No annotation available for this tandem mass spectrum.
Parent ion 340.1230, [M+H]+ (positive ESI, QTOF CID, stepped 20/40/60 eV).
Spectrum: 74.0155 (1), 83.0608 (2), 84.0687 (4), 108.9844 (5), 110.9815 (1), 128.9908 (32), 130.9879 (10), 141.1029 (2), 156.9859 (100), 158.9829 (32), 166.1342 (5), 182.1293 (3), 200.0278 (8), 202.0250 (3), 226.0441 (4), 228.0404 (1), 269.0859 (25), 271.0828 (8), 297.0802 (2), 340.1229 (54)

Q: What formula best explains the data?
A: C16H19ClFN3O2
Q: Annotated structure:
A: N1(C2CCN(C)C2=O)CCN(C(=O)c2ccc(F)cc2Cl)CC1
